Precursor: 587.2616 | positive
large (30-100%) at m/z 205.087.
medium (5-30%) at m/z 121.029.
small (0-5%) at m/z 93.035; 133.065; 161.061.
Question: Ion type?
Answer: [2M+H]+
Question: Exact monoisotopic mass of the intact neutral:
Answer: 293.1263
Question: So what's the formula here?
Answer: C15H19NO5
Question: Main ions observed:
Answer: 205.087 C12H13O3+, 121.029 C7H5O2+
Question: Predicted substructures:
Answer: carboxylic acid; amide; benzene ring
Question: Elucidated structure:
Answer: CC(NC(=O)c1cccc(OCC2CCCO2)c1)C(=O)O
Question: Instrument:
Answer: Bruker timsTOF Pro 2
Question: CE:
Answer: 60 eV
Question: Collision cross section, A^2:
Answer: 235.1
